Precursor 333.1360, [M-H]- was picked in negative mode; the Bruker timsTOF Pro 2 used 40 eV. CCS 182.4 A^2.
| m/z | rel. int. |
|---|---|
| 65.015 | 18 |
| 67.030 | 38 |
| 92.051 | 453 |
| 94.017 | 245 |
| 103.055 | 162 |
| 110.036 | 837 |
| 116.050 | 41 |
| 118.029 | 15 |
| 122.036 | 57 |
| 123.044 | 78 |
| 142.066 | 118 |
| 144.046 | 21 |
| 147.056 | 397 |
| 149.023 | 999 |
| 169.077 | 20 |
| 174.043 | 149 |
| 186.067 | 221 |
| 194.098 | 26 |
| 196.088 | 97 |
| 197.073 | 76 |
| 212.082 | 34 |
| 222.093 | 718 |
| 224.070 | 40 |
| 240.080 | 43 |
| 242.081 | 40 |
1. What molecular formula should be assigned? C19H18N4O2
2. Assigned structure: O=C(NC(Cc1ccccc1)C(=O)Nc1ccccc1)c1cc[nH]n1
